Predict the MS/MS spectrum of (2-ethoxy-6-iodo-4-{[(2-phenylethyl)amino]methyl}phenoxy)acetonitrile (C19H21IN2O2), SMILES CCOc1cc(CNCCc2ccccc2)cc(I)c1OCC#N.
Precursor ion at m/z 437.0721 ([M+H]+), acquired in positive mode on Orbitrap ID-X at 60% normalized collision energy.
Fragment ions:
tall [> 30 %] at m/z 105.0335 231.9384 [C7H5IO+] 232.9464 [C7H6IO+] 260.9412 [C8H6IO2+].
medium [5–30 %] at m/z 43.0179 [C2H3O+] 103.0543 [C8H7+] 105.0573 121.0649 131.0492 148.0521 149.0599 218.9308 219.9385 247.9334 275.9644 [C9H9IO2+].
short [≤ 5 %] at m/z 315.9824 [C11H11INO2+].
